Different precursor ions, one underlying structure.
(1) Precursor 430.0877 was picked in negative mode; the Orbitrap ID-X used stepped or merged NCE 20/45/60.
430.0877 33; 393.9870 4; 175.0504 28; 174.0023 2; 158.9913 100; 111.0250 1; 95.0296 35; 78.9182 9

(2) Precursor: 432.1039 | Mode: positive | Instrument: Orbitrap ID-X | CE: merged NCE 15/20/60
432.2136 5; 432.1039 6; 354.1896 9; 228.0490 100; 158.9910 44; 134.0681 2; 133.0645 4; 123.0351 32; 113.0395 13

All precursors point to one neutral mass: 431.0950 from 430.0877 as [M-H]-; 431.0966 from 432.1039 as [M+H]+.
{"formula": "C20H18FN3O5S", "fragments": "from the [M+H]+ precursor, 228.0490 C10H11FNO2S+; 158.9910 C6H4FO2S+", "smiles": "CN1C(=O)c2cccc(NC(=O)C3CCCN3S(=O)(=O)c3ccc(F)cc3)c2C1=O"}
